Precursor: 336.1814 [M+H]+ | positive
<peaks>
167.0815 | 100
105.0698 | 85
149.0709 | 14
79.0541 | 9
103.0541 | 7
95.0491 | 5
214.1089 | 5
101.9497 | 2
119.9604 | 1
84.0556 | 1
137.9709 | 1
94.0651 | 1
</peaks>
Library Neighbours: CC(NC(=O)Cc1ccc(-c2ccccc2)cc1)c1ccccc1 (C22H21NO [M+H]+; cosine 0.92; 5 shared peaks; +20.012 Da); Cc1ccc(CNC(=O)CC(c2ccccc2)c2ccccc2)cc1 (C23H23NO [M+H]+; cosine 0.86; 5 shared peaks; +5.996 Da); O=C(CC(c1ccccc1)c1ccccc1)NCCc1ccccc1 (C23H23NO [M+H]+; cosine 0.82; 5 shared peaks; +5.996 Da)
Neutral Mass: 335.1746
Formula: C19H21N5O
Precursor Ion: C19H22N5O+
Fragments: 214.1089 C11H12N5+, 149.0709 C8H9N2O+, 105.0698 C8H9+, 103.0541 C8H7+, 79.0541 C6H7+
Rdbe: 12
Smiles: c12[nH]nc(C(=O)Nc3ccn(C(C)c4ccccc4)n3)c1CCCC2
Instrument: Orbitrap ID-X
Collision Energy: NCE 60
